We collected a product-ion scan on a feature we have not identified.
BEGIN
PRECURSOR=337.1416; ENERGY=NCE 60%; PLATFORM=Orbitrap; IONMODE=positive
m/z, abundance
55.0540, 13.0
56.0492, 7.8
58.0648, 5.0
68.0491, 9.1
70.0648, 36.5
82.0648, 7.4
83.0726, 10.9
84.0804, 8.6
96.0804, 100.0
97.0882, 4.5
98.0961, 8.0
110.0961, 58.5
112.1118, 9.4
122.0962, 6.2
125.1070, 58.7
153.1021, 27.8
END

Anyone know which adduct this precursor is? [M+H]+
Formula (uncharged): C16H21ClN4O2
Best-matching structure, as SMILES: C1CC(N2CCC(Oc3ncc(Cl)cn3)CC2)C(=O)N1C1CC1
